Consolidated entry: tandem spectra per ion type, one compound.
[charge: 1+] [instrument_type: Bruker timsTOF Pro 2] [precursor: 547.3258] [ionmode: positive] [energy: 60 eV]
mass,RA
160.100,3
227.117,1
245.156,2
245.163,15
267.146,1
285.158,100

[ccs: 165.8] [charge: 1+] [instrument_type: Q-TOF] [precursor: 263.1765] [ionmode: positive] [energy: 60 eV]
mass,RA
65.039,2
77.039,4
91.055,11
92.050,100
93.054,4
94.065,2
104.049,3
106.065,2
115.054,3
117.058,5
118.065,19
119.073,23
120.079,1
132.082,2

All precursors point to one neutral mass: 262.1683 from 547.3258 as [2M+Na]+; 262.1692 from 263.1765 as [M+H]+.
Proposed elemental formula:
C15H22N2O2
Main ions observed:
from the [2M+Na]+ precursor, 285.158 C15H22N2NaO2+; 245.163 C13H22N2NaO+; 160.100 C10H12N2+
Which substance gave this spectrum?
N-cyclopropyl-N-(2-hydroxyethyl)-3-[(propan-2-yl)amino]benzamide
Q: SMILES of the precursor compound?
CC(C)Nc1cccc(C(=O)N(CCO)C2CC2)c1
